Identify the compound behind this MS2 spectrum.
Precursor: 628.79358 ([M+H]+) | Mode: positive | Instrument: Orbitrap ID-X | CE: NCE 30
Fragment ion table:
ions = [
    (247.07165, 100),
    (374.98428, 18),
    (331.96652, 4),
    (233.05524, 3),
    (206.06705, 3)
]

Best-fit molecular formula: C12H11I3N2O4
Compound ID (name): Metrizoic acid
Proposed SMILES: O=C(O)c1c(I)c(NC(C)=O)c(I)c(N(C)C(C)=O)c1I
